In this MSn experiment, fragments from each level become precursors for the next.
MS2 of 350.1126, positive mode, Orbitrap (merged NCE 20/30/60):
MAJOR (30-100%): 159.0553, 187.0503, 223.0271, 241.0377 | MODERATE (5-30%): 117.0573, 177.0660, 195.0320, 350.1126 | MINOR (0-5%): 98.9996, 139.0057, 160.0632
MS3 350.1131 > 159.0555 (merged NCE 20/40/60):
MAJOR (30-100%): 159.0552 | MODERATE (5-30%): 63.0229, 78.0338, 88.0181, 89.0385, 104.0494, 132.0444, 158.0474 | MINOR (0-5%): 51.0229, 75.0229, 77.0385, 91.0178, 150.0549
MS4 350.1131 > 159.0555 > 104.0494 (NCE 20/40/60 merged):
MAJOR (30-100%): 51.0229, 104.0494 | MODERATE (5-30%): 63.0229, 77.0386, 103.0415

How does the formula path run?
C14H17ClN7O2+ -(C5H10ClN5O)-> C9H7N2O+ -(C2HNO)-> C7H6N+
ADDUCT: [M+H]+
FORMULA: C14H16ClN7O2
SMILES: CN(C)c1n[nH]c(NC(=O)c2ccc(Cl)c(N3CCNC3=O)c2)n1
